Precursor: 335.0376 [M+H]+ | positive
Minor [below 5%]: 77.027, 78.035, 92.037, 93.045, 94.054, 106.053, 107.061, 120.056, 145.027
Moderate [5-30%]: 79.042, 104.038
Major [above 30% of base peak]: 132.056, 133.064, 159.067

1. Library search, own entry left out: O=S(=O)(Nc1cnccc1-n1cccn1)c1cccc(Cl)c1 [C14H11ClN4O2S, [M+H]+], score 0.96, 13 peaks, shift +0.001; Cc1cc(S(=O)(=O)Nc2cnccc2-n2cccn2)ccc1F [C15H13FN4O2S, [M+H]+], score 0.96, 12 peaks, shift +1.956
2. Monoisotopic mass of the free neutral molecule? 334.0291
3. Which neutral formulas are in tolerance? C11H10Cl2F2N6 (-2.6 ppm), C14H11ClN4O2S (+3.6 ppm), C11H8F6O5 (+8.2 ppm), C11H17ClF2O3S2 (+8.2 ppm); 116 CHNOPSFCl formulas within 10 ppm
4. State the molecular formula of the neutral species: C14H11ClN4O2S
5. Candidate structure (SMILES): O=S(=O)(Nc1cnccc1-n1cccn1)c1ccccc1Cl
6. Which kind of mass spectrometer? Bruker timsTOF Pro 2
7. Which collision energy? 60 eV
8. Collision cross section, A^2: 168.9
